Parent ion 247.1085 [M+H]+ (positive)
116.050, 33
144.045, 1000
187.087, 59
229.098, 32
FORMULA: C13H14N2O3
FRAGMENTS: 229.098 C13H13N2O2+, 187.087 C11H11N2O+, 144.045 C9H6NO+, 116.050 C8H6N+
SMILES: CN(CCC(=O)O)C(=O)c1ccc(CC#N)cc1
INSTRUMENT: Bruker timsTOF Pro 2
COLLISION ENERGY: 20 eV
CCS: 161.0
